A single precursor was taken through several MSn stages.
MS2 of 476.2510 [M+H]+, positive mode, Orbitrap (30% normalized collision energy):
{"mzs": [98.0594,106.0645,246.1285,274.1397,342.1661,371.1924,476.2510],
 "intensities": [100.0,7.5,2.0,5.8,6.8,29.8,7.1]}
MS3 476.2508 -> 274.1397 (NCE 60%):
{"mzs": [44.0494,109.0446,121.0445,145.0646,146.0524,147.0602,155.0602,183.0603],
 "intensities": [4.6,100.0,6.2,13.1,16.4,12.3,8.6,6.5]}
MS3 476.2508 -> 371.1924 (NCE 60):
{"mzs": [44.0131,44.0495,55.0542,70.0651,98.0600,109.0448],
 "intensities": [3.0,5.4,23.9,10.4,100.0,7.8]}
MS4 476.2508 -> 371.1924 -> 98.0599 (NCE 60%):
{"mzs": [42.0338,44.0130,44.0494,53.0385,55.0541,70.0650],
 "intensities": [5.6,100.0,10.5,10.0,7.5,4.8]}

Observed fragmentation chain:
C29H32F2N3O+ -(C12H14N2O)-> C17H18F2N+
C29H32F2N3O+ -(C7H7N)-> C22H25F2N2O+ -(C17H17F2N)-> C5H8NO+
Chemical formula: C29H31F2N3O. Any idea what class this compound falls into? Benzene and substituted derivatives / Diphenylmethanes. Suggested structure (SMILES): c1cccc(N2CNC(=O)C23CCN(CCCC(c2ccc(F)cc2)c2ccc(F)cc2)CC3)c1. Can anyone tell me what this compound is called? Fluspirilene.
